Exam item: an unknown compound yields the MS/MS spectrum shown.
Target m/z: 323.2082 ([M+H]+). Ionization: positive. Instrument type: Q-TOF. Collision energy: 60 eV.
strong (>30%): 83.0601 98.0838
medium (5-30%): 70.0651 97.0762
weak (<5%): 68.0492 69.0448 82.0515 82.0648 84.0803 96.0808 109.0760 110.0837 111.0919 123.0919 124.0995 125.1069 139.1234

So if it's [M+H]+, the molecule itself is 323.2082 - 1.0073 = 322.2009 Da.
Accurate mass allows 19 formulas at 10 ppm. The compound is C16H26N4O3 (+1.3 ppm, 6 rings plus double bonds).
Interpreting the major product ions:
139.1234 C8H15N2+, loss of C8H12N2O3
124.0995 C7H12N2+, loss of C9H15N2O3
98.0838 C5H10N2+, loss of C11H17N2O3
97.0762 C5H9N2+, loss of C11H18N2O3
83.0601 C4H7N2+, loss of C12H20N2O3
82.0648 C5H8N+, loss of C11H19N3O3
70.0651 C4H8N+, loss of C12H19N3O3
Candidate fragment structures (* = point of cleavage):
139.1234 *CN1CCN(C(*)CC)CC1
124.0995 *C(CC)N1CCN(*)CC1
98.0838 *CN1CCN(*)CC1
97.0762 *CN1CCN(*)CC1
Thus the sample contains ethyl 2-{4-[(5-cyclopropyl-1,2,4-oxadiazol-3-yl)methyl]piperazin-1-yl}butanoate (C16H26N4O3), drawn as CCOC(=O)C(CC)N1CCN(Cc2noc(C3CC3)n2)CC1.
